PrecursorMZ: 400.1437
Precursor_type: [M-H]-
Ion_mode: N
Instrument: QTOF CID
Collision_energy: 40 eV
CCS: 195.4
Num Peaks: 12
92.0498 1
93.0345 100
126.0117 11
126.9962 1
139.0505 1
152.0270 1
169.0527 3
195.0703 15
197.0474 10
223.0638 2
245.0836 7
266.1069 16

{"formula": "C21H24ClN3O3", "groups": "amide; aniline nitrogen; benzene ring; piperazine; aryl chloride", "smiles": "CC(NC(=O)COc1ccccc1)C(=O)N1CCN(c2cccc(Cl)c2)CC1"}
